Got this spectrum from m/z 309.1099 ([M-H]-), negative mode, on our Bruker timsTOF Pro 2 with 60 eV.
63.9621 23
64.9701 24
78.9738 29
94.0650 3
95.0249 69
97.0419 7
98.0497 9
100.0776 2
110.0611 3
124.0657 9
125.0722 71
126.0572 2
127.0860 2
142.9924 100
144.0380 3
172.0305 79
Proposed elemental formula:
C12H20F2N2O3S
Inferred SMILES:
CCN1CC(NS(=O)(=O)CC2CCCC2(F)F)CC1=O
Chemical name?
1-(2,2-difluorocyclopentyl)-N-(1-ethyl-5-oxopyrrolidin-3-yl)methanesulfonamide
